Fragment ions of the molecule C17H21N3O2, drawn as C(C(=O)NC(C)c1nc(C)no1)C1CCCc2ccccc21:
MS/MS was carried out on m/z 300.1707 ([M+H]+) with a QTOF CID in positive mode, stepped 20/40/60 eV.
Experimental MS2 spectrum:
300.1718 0.02 [C17H22N3O2+]
131.0866 1.00 [C10H11+]
129.0708 0.04 [C10H9+]
128.0827 0.06 [C5H10N3O+]
116.0627 0.04 [C9H8+]
91.0550 0.18 [C7H7+]
CCS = 166.6
